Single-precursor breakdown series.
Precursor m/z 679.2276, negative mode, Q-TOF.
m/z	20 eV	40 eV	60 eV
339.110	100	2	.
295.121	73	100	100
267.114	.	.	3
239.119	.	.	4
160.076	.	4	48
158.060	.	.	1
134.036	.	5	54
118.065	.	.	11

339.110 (C17H15N4O4-) dominates at low energy and 295.121 (C16H15N4O2-) at high energy.
ADDUCT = [2M-H]-
FRAGMENTS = 339.110 C17H15N4O4-; 295.121 C16H15N4O2-; 160.076 C10H10NO-; 134.036 C6H4N3O-; 118.065 C8H8N-
FORMULA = C17H16N4O4
SMILES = O=C(O)Cc1cccc(NC(=O)CCn2nc3ccccn3c2=O)c1
